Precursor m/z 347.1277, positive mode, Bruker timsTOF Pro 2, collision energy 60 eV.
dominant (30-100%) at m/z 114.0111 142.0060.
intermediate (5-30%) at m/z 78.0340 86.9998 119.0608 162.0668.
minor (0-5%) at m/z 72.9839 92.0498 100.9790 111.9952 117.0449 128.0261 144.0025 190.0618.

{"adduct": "[M+H]+", "formula": "C17H19ClN4O2", "groups": "amide; aniline nitrogen; benzene ring; pyrrolidine; aryl chloride", "smiles": "Cn1cc(Cl)cc1C(=O)Nc1cc(C(N)=O)ccc1N1CCCC1", "name": "N-[5-carbamoyl-2-(pyrrolidin-1-yl)phenyl]-4-chloro-1-methyl-1H-pyrrole-2-carboxamide"}
